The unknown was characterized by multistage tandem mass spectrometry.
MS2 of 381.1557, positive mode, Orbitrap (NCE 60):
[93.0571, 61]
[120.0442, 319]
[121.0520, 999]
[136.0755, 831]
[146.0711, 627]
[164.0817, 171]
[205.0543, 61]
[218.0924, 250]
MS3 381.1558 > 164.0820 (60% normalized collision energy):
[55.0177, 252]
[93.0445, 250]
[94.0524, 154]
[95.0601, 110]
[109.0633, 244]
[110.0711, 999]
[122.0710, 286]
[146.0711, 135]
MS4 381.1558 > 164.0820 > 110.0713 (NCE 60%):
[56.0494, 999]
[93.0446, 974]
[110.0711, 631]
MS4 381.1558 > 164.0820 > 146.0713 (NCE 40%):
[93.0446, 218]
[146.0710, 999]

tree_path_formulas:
C20H21N4O4+ -(C12H11NO3)-> C8H10N3O+ -(C3H2O)-> C5H8N3+
C20H21N4O4+ -(C12H11NO3)-> C8H10N3O+ -(H2O)-> C8H8N3+
adduct: [M+H]+
formula: C20H20N4O4
smiles: COc1ccccc1N1CC(C(=O)N2CCC(=O)Nc3ccncc32)CC1=O
